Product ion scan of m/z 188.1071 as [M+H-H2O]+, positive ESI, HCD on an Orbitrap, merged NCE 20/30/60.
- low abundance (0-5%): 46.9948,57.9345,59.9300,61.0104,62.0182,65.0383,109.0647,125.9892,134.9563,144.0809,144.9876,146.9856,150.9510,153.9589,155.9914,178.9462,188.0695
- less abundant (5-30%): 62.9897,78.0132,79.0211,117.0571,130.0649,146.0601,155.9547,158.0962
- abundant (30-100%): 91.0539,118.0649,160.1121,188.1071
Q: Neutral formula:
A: C12H15NO2
Q: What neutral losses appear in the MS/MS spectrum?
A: CO (carbon monoxide) to 160.1121
Q: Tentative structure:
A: OC(=O)Cc1ccccc1N1CCCC1
Q: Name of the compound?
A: 2-[2-(pyrrolidin-1-yl)phenyl]acetic acid
